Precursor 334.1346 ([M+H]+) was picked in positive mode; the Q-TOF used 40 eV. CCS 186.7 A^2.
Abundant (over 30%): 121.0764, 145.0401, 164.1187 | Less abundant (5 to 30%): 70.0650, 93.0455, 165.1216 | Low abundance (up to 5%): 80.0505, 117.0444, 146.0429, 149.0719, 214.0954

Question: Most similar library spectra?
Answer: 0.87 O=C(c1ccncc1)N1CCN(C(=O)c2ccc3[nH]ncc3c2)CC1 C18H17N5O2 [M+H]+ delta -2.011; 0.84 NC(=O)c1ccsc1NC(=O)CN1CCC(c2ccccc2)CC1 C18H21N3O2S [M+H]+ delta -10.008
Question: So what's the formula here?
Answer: C15H19N5O2S
Question: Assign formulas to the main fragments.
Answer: 164.1187 C9H14N3+; 145.0401 C8H5N2O+; 121.0764 C7H9N2+; 93.0455 C5H5N2+; 70.0650 C4H8N+
Question: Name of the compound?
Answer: 2-{2-[4-(1H-pyrazol-4-yl)piperidin-1-yl]acetamido}thiophene-3-carboxamide
Question: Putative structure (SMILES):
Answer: C1CN(CC(=O)Nc2sccc2C(N)=O)CCC1c1cn[nH]c1
